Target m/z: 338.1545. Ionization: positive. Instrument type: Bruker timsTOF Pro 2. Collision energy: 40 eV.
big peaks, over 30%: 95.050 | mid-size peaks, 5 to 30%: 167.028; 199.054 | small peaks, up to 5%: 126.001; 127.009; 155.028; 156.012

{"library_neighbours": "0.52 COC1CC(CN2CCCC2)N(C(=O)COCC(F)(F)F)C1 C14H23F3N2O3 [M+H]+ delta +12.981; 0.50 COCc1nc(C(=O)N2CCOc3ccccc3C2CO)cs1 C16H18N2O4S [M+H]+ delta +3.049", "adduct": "[M+H]+", "candidate_formulas": "C14H28NO4PS (-1.3 ppm), C16H23N3O3S (+3.6 ppm), C10H23ClF3N5O2 (-6.0 ppm); 45 CHNOPSFCl formulas within 10 ppm", "formula": "C16H23N3O3S", "fragments": "167.028 C7H7N2OS+; 95.050 C6H7O+", "smiles": "COCc1nc(C(=O)N(CCN(C)C)Cc2ccc(C)o2)cs1"}
